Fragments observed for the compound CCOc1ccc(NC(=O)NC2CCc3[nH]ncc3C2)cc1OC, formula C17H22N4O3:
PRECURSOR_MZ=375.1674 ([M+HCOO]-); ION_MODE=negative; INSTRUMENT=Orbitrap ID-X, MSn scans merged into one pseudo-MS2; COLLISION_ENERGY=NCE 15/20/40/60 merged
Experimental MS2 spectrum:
'41.9984','0.23' '44.9978','1.00' '94.0298','0.05' '122.0250','0.37' '136.0883','0.03' '137.0484','0.23' '152.0716','0.03' '162.0669','0.36' '166.0872','0.03' '329.1613','0.40'
